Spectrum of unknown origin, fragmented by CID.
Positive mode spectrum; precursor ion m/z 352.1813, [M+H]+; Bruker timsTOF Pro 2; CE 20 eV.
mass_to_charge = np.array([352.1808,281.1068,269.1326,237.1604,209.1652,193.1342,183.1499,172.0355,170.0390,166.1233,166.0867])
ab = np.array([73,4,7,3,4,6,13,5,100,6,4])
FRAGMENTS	269.1326 C13H21N2O2S+; 183.1499 C10H19N2O+; 170.0390 C6H8N3OS+
FORMULA	C16H25N5O2S
GROUPS	amide; thioether; pyrrolidine
SMILES	N(C(=O)C(C)Sc1nncn1C)C1CCC(C(=O)N2CCCC2)C1
